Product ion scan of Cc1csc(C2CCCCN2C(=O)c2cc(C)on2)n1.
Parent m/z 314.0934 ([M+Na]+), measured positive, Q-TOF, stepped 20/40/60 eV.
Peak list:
mass_to_charge = np.array([112.0230,113.0313,115.0549,117.0520,122.0988,126.0360,127.0531,137.0282,139.0458,140.0121,144.0555,144.0587,159.0795,209.0745,210.0728,314.0938])
rel_int = np.array([78,33,44,22,23,23,25,24,20,24,25,40,30,271,23,1000])
assignment = ["C5H6NS+","","","","","","","C5H8NNaS+","","","","","","C10H13N2OS+","","C14H17N3NaO2S+"]
Ion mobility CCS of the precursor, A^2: 171.8
